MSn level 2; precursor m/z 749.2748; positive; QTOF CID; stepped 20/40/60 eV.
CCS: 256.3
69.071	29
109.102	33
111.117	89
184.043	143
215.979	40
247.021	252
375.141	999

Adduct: [2M+H]+
Formula: C16H26N2O4S2
Precursor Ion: C32H53N4O8S4+
Groups: sulfonamide; benzene ring
Smiles: CNS(=O)(=O)c1cccc(CNS(=O)(=O)CC2(C)CCCCC2)c1
Name: N-methyl-3-{[(1-methylcyclohexyl)methanesulfonamido]methyl}benzene-1-sulfonamide
